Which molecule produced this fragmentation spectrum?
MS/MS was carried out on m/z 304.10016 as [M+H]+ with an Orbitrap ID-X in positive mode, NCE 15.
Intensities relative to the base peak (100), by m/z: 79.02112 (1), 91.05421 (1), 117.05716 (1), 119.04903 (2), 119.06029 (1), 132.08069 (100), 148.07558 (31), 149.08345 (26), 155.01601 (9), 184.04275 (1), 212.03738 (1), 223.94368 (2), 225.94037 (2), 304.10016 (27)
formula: C16H17NO3S
smiles: Cc1ccc(S(=O)(=O)N(C)CC(=O)c2ccccc2)cc1
